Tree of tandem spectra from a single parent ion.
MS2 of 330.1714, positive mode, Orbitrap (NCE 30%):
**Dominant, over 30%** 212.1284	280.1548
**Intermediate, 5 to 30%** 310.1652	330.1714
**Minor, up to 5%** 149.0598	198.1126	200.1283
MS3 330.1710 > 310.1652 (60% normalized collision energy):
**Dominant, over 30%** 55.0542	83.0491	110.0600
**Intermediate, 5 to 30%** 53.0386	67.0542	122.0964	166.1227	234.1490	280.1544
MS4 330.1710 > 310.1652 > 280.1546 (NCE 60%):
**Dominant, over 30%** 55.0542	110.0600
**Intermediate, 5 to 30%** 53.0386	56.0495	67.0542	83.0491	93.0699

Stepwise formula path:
C16H25FNO5+ -(FH)-> C16H24NO5+ -(CH2O)-> C15H22NO4+
ADDUCT: [M+H]+
FORMULA: C16H24FNO5
SMILES: C(=O)(N1CCC(C2CCC(C(=O)O)O2)CC1)C1(F)CCOCC1
